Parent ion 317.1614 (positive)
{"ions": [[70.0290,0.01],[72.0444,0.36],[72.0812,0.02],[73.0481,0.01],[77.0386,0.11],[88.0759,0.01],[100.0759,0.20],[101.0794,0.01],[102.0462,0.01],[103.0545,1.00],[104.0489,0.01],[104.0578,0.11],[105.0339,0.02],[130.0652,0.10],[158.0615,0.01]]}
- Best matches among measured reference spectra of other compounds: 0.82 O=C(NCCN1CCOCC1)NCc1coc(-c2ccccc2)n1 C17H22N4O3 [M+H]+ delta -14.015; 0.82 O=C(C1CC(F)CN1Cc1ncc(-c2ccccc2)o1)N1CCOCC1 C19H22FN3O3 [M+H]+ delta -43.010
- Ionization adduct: [M+H]+
- Identify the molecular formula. C16H20N4O3
- What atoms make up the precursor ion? C16H21N4O3+
- Major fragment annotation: 130.0652 C9H8N+, 100.0759 C5H10NO+, 77.0386 C6H5+, 72.0444 C3H6NO+
- Structure, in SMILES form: n1c(CNC(=O)NCCC(=O)N(C)C)coc1-c1ccccc1
- Name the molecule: N,N-dimethyl-3-({[(2-phenyl-1,3-oxazol-4-yl)methyl]carbamoyl}amino)propanamide
- Which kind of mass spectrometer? Bruker timsTOF Pro 2
- CE: 60 eV
- CCS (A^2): 175.8
